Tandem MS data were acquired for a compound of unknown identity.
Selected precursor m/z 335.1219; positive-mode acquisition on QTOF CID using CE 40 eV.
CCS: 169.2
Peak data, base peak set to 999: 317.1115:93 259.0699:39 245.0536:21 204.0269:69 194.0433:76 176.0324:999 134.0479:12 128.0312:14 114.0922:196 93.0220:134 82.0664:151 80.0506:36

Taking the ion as [M+H]+, the neutral mass is 335.1219 - 1.0073 = 334.1146 Da.
Elemental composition C14H17F3N2O4 (+1.7 ppm, RDBE 6), picked from 74 formulas within 10 ppm.
Annotated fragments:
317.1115 C14H16F3N2O3+, loss of water (H2O)
204.0269 C8H5F3NO2+, loss of C6H13NO2
176.0324 C7H5F3NO+, loss of C7H13NO3
114.0922 C6H12NO+, loss of C8H6F3NO3
82.0664 C5H8N+, loss of C9H10F3NO4
Each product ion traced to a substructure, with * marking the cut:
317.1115 *CC1CC(OC)CN1C(=O)c1cccc(OCC(F)(F)F)n1
204.0269 *C(=O)c1cccc(OCC(F)(F)F)n1
176.0324 *c1cccc(OCC(F)(F)F)n1
114.0922 *CC1CC(OC)CN1*
The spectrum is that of [(2S,4S)-4-methoxy-1-[6-(2,2,2-trifluoroethoxy)pyridine-2-carbonyl]pyrrolidin-2-yl]methanol, C14H17F3N2O4, SMILES COC1CC(CO)N(C(=O)c2cccc(OCC(F)(F)F)n2)C1.
